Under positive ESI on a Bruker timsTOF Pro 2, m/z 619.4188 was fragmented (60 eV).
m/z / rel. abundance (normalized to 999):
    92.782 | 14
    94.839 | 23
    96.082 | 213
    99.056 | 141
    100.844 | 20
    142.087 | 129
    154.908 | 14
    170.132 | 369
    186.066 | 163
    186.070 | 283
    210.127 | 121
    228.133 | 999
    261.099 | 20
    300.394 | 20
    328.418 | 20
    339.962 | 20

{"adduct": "[2M+H]+", "formula": "C16H27N3O3", "smiles": "O=C(COC1CCCCC1)N1CCCC(N2CCNC2=O)C1"}
